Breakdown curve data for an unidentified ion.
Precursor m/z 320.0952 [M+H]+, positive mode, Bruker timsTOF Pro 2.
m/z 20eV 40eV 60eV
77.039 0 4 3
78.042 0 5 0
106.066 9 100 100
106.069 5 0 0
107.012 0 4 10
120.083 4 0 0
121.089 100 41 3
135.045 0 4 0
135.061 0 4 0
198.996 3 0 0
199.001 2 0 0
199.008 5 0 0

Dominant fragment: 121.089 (C8H11N+) at low energy, 106.066 (C7H8N+) at high energy.
FORMULA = C16H17NO4S
SMILES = CCN(c1ccccc1)S(=O)(=O)c1ccc2c(c1)OCCO2
